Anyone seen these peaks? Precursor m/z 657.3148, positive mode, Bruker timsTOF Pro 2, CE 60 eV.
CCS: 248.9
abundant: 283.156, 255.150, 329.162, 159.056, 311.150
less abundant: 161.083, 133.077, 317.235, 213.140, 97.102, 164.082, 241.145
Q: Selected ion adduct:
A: [2M+H]+
Q: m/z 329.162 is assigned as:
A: C17H21N4O3+
Q: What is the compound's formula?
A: C17H20N4O3
Q: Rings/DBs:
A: 10
Q: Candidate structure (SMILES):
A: O=C(CC1(C(=O)O)CCCCC1)Nc1cccc(-n2ccnn2)c1
Q: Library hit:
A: 1-({[3-(1H-1,2,3-triazol-1-yl)phenyl]carbamoyl}methyl)cyclohexane-1-carboxylic acid
